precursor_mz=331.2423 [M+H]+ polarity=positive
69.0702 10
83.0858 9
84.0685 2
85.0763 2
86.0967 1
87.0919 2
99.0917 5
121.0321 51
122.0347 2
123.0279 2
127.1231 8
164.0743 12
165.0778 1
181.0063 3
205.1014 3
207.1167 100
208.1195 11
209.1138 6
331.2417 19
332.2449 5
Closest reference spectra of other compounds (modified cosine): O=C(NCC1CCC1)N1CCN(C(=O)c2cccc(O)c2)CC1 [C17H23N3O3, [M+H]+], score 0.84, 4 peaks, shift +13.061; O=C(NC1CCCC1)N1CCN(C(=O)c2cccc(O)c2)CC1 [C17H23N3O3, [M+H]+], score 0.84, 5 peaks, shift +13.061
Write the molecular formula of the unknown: C17H34N2O2S
For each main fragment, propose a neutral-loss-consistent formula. 164.0743 C6H14NO2S+, 127.1231 C7H15N2+, 121.0321 C4H9O2S+, 83.0858 C6H11+, 69.0702 C5H9+
Molecular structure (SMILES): CC(C)C1CCC(N2CCN(CCCS(C)(=O)=O)CC2)CC1
Compound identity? 1-(3-methanesulfonylpropyl)-4-[4-(propan-2-yl)cyclohexyl]piperazine
Instrument: Bruker timsTOF Pro 2
Which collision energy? 40 eV
Collision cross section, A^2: 176.2
